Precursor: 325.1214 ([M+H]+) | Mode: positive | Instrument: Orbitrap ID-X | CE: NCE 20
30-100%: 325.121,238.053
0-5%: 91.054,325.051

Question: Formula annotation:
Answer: C15H20N2O4S
Question: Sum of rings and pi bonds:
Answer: 7
Question: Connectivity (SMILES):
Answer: C1CCCS(=O)(=O)N1c1ccc(C(=O)N2CCOCC2)cc1
